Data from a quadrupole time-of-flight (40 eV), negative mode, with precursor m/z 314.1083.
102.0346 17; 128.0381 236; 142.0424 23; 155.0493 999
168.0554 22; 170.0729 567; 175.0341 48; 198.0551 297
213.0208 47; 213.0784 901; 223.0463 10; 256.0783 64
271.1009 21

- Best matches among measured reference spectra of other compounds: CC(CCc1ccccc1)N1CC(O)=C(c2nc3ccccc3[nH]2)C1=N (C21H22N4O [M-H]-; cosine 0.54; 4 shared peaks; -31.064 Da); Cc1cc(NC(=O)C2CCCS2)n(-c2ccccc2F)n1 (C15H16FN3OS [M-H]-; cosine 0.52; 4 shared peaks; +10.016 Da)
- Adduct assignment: [M-H]-
- Which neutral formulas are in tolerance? C15H17N5OS (+0.6 ppm), C11H22FNO6S (+1.2 ppm), C13H19FN3O3P (+2.4 ppm), C20H14FN3 (-5.1 ppm); 41 CHNOPSFCl formulas within 10 ppm
- State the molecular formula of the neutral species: C15H17N5OS
- Moieties: nitrile; urea; benzene ring
- Write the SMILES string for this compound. CCCc1nsc(NC(=O)N(C)Cc2ccc(C#N)cc2)n1
